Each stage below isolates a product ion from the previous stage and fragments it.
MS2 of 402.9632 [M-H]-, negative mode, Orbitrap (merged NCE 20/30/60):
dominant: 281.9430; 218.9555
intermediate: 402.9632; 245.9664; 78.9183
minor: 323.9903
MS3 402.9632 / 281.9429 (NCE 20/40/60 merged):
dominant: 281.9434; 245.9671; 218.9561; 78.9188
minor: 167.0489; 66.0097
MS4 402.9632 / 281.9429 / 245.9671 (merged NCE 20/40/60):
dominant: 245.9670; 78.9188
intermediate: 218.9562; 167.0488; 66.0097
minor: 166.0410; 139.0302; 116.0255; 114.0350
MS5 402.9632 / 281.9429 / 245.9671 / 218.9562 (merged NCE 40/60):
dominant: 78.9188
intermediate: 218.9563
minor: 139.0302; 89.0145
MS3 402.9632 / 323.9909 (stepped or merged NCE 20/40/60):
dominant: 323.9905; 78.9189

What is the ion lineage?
C13H13BrClN4O2S-, minus C3H7NO2S gives C10H6BrClN3-, minus ClH gives C10H5BrN3-, minus CHN gives C9H4BrN2-
{"formula": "C13H14BrClN4O2S", "smiles": "CCCNS(=O)(=O)Nc1ncnc(Cl)c1-c1ccc(Br)cc1"}
